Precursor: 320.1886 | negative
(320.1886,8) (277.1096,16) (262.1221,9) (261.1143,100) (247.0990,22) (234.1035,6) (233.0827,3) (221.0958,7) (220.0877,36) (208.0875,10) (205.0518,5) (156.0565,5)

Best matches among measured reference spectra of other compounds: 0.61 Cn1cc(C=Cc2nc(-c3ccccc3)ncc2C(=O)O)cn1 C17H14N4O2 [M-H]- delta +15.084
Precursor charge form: [M-H]-
Calc. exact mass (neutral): 321.1953
Top-ranked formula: C19H23N5
Major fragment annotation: 261.1143 C16H13N4-, 247.0990 C15H11N4-, 220.0877 C14H10N3-
Compound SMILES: CC(C)c1cc(NCCN(C)C)n2c(nc3ccccc32)c1C#N
Instrument: Orbitrap ID-X
Which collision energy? 60% (normalized)
